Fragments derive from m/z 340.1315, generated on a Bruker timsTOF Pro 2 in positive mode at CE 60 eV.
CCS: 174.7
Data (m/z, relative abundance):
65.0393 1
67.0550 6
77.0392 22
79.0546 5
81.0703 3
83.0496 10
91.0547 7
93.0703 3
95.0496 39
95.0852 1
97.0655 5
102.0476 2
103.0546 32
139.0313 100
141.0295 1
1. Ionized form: [M+H]+
2. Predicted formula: C17H22ClNO4
3. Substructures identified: carboxylic acid, amide, benzene ring, aryl chloride
4. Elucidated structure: Cc1cccc(CC(=O)NCC(C(=O)O)C2CCOCC2)c1Cl
